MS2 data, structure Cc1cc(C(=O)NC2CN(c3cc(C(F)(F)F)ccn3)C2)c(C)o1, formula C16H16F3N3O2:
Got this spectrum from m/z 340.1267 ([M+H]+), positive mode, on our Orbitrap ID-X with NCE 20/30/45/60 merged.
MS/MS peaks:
peak 81.0333 8
peak 123.0438 53
peak 164.0317 7
peak 175.0478 21
peak 181.0570 4
peak 201.0633 49
peak 219.0741 13
peak 340.1264 100
